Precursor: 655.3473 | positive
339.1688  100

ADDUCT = [2M+Na]+
FORMULA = C18H24N2O3
INSTRUMENT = Bruker timsTOF Pro 2
COLLISION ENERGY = 20 eV
CCS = 261.2
